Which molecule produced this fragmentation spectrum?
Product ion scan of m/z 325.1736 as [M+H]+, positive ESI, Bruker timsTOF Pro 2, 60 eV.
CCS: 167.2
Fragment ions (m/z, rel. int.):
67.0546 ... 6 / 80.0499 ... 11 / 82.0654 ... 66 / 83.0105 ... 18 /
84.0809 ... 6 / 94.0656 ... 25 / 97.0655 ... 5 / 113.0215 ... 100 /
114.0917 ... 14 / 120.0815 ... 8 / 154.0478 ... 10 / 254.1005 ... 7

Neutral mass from [M+H]+: 325.1736 - 1.0073 = 324.1663 Da.
Mass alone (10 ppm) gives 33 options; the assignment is C14H23F3N2O3, error +0.8 ppm, RDBE 3.
Product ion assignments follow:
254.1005 C10H15F3NO3+, loss of pyrrolidine (C4H9N)
154.0478 C5H7F3NO+, loss of C9H17NO2
114.0917 C6H12NO+, loss of C8H12F3NO2
113.0215 C3H4F3O+, loss of C11H20N2O2
94.0656 C6H8N+, loss of C8H16F3NO3
83.0105 C2H2F3+, loss of C12H22N2O3
82.0654 C5H8N+, loss of C9H16F3NO3
80.0499 C5H6N+, loss of C9H18F3NO3
67.0546 C5H7+, loss of C9H17F3N2O3
Formula C14H23F3N2O3 - structure COC1CC(CN2CCCC2)N(C(=O)COCC(F)(F)F)C1.
